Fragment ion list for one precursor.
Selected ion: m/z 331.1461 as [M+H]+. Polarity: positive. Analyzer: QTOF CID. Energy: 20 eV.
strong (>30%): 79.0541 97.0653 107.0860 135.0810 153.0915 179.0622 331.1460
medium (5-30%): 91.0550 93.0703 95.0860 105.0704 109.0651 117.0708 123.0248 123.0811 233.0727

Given [M+H]+, one obtains M = 331.1461 - 1.0073 = 330.1388 Da.
Accurate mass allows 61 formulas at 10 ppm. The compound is C18H19FN2O3 (+2.6 ppm, 10 rings plus double bonds).
Fragments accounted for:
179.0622 C9H8FN2O+, loss of C9H12O2
153.0915 C9H13O2+, loss of C9H7FN2O
107.0860 C8H11+, loss of C10H9FN2O3
97.0653 C6H9O+, loss of C12H11FN2O2
79.0541 C6H7+, loss of C12H13FN2O3
Final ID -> c1ccc(F)c(-c2cc(NC(=O)C3CC3C3CCOCC3)no2)c1 | C18H19FN2O3
